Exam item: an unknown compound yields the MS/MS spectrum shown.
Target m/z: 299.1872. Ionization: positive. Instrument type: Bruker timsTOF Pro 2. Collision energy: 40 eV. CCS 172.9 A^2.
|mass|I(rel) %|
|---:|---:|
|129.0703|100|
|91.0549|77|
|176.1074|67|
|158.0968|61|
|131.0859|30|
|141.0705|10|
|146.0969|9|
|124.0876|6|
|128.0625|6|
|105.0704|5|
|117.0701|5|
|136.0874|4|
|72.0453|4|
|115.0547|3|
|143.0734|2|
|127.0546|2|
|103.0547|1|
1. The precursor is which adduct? [M+H]+
2. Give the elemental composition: C17H22N4O
3. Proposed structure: OC1CC(c2ccccc2)N(Cc2nnc3n2CCCC3)C1
